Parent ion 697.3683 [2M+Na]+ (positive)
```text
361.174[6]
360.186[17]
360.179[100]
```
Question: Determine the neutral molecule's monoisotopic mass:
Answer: 337.1903
Question: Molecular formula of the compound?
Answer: C19H23N5O
Question: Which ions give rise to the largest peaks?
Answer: 360.179 C19H23N5NaO+
Question: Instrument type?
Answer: Bruker timsTOF Pro 2
Question: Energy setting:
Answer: 40 eV
Question: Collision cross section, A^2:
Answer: 285.3
